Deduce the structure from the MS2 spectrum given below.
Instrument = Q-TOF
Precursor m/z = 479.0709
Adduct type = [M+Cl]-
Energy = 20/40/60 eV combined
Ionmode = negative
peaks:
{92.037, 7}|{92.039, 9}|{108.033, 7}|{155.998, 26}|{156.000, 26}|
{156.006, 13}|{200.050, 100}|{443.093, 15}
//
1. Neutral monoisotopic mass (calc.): 444.1023
2. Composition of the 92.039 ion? C5H4N2-
3. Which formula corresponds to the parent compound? C21H21ClN4O3S
4. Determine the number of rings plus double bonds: 13
5. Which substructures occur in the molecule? sulfonamide, urea, benzene ring, pyridine, aryl chloride
6. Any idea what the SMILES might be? CN(C)S(=O)(=O)c1ccc(NC(=O)NC(c2ccccc2)c2cccc(Cl)c2)nc1
